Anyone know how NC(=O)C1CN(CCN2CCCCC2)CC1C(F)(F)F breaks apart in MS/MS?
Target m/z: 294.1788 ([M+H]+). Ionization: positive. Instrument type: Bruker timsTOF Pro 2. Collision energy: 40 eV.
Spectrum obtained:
# Mass;Rel. Int.
84.081;29
112.112;999
164.069;162
192.063;31
209.090;205
Collision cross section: 157.9
